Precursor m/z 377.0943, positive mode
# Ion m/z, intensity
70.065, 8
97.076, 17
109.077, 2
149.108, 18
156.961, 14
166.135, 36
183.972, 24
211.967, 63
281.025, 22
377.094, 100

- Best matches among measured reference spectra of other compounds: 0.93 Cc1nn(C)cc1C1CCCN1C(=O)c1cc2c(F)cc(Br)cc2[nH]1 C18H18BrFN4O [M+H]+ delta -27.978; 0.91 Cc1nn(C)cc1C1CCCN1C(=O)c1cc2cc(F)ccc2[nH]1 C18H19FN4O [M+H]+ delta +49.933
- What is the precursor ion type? [M+H]+
- Neutral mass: 376.0858
- Candidate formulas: C12H24O9S2 (+2.3 ppm), C18H18Cl2N4O (+3.3 ppm), C19H10F2N6O (-3.7 ppm), C13H18Cl2F4N4 (+6.8 ppm), C18H13N6O2P (+8.7 ppm); 164 CHNOPSFCl formulas within 10 ppm
- Deduce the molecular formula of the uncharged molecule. C18H18Cl2N4O
- Proposed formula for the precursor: C18H19Cl2N4O+
- Molecular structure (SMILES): Cc1nn(C)cc1C1CCCN1C(=O)c1[nH]c2ccc(Cl)cc2c1Cl
- Which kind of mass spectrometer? Bruker timsTOF Pro 2
- Which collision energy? stepped 20/40/60 eV
- CCS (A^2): 193.8
